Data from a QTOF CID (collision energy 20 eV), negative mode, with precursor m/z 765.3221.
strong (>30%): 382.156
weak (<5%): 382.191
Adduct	[2M-H]-
Formula	C21H22FN3O3
